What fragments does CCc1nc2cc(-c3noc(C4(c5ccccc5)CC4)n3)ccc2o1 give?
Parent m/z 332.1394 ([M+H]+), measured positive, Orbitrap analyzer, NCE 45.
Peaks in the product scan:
[91.054, 5] [C7H7+] [115.054, 14] [C9H7+] [117.070, 100] [C9H9+] [132.080, 2] [173.071, 96] [C10H9N2O+] [188.082, 18] [C10H10N3O+] [189.066, 66] [330.123, 4] [332.139, 67] [C20H18N3O2+]
